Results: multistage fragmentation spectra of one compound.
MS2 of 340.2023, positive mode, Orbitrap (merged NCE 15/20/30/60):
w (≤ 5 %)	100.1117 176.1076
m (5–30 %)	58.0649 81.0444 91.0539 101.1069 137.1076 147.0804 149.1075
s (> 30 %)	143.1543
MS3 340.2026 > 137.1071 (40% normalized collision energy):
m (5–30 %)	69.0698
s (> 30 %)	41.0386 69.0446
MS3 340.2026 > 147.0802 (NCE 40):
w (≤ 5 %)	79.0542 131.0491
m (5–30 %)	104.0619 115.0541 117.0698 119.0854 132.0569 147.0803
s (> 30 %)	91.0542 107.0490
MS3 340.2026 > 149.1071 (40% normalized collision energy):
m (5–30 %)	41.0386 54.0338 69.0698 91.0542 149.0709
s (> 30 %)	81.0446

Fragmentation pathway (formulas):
C17H27FN3O3+ -(C9H14FNO3)-> C8H13N2+
C17H27FN3O3+ -(C8H14FNO3)-> C9H13N2+
1. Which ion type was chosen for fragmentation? [M+H]+
2. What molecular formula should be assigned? C17H26FN3O3
3. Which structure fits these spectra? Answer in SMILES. COc1cc(F)c(NC(=O)N2CCCN(C(C)C)CC2)cc1OC
